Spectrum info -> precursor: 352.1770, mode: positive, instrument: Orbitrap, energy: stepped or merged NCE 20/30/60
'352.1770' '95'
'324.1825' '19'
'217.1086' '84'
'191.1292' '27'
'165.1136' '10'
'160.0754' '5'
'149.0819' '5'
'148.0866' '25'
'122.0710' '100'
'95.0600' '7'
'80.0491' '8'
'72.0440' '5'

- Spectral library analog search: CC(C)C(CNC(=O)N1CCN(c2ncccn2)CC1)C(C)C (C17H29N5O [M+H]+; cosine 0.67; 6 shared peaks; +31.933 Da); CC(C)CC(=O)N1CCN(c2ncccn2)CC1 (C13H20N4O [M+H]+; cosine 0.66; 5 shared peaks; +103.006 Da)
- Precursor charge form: [M+H]+
- Formula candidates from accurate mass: C12H26F4N3O2P (-0.4 ppm), C19H21N5O2 (+0.6 ppm), C16H30FNO2S2 (-1.4 ppm), C16H22FN5O3 (-2.7 ppm), C17H26N3O3P (-4.1 ppm); 21 CHNOPSFCl formulas within 5 ppm
- Top-ranked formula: C19H21N5O2
- Which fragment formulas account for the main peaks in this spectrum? 324.1825 C18H22N5O+, 217.1086 C11H13N4O+, 191.1292 C10H15N4+, 165.1136 C8H13N4+, 148.0866 C8H10N3+, 122.0710 C6H8N3+, 95.0600 C5H7N2+, 80.0491 C5H6N+
- Observed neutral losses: CO (carbon monoxide) to 324.1825
- What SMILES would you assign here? Cc1cccc(N2C(=O)CC(N3CCN(c4ncccn4)CC3)C2=O)c1
